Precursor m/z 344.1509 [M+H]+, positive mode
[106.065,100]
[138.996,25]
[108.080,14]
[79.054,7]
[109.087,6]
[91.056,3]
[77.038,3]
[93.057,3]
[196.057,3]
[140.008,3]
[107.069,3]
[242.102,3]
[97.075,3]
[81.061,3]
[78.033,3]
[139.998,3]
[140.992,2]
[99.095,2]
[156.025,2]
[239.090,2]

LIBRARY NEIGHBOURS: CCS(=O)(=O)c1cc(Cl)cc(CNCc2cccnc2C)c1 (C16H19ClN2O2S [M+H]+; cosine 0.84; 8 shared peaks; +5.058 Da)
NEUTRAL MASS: 343.1451
FORMULA: C19H22ClN3O
PRECURSOR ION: C19H23ClN3O+
SMILES: Cc1ncccc1CN1CCCN(C(=O)c2ccccc2Cl)CC1
INSTRUMENT: Bruker timsTOF Pro 2
COLLISION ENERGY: 40 eV
CCS: 178.6
